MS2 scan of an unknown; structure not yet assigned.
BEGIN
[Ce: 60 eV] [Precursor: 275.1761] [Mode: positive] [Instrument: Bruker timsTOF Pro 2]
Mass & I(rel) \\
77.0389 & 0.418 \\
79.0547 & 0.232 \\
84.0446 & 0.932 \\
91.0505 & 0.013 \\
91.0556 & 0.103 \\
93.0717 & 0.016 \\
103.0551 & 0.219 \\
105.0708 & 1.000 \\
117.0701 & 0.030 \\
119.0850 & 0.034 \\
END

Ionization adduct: [M+H]+
Formula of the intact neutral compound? C16H22N2O2
Q: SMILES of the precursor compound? Cc1ccccc1CC(C)(C)NC(=O)C1CCC(=O)N1
